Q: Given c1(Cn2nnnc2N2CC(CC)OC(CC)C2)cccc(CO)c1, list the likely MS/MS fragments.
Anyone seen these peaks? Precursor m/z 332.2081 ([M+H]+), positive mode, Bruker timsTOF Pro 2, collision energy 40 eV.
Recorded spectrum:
77.039 | 11 = C6H5+; 91.055 | 9 = C7H7+; 93.070 | 2 = C7H9+; 103.055 | 3 = C8H7+; 121.065 | 100 = C8H9O+
